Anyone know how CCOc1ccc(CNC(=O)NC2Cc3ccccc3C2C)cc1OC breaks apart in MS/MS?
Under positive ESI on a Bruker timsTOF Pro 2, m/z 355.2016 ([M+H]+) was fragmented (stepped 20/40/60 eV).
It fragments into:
# abundant [over 30%]
137.060 [C8H9O2+] 165.092 [C10H13O2+]
# less abundant [5 to 30%]
94.042 [C6H6O+] 122.037 [C7H6O2+] 203.119 [C12H15N2O+]
# low abundance [up to 5%]
131.086 [C10H11+] 355.202 [C21H27N2O3+]
Collision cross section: 186.2
